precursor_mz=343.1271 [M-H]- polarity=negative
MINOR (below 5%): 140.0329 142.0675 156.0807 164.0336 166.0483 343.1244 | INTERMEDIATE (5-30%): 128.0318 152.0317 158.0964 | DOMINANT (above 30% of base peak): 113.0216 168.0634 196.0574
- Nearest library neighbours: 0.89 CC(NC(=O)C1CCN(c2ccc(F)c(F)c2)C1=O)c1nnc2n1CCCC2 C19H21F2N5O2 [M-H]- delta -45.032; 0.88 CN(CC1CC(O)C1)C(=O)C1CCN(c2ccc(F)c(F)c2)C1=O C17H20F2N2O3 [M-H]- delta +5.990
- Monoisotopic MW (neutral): 344.1336
- Possible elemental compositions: C13H26ClFN2O3S (+2.1 ppm), C19H18F2N2O2 (+2.2 ppm), C12H29N2O3PS2 (-3.9 ppm), C15H24ClF3O3 (-6.5 ppm), C18H20N2O5 (-8.3 ppm); 72 CHNOPSFCl formulas within 10 ppm
- Elemental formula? C19H18F2N2O2
- What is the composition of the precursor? C19H17F2N2O2-
- Exercise: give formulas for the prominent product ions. 196.0574 C10H8F2NO-, 168.0634 C9H8F2N-, 166.0483 C9H6F2N-, 164.0336 C9H4F2N-, 152.0317 C8H4F2N-, 140.0329 C7H4F2N-, 128.0318 C6H4F2N-, 113.0216 C6H3F2-
- Name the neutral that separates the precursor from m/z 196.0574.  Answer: C9H9NO
- Assigned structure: CC(NC(=O)C1CCN(c2ccc(F)c(F)c2)C1=O)c1ccccc1
- Substance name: 1-(3,4-difluorophenyl)-2-oxo-N-(1-phenylethyl)pyrrolidine-3-carboxamide
- MS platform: Bruker timsTOF Pro 2
- CE: 40 eV
- CCS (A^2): 185.3
